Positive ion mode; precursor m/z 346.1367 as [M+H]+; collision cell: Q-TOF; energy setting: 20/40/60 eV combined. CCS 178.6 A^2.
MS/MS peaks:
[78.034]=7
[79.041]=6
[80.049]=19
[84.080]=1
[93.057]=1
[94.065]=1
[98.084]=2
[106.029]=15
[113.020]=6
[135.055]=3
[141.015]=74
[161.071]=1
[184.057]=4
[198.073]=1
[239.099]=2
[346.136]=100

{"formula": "C18H17F2N3O2", "smiles": "O=C(c1ccncc1)N1CCCN(C(=O)c2c(F)cccc2F)CC1"}
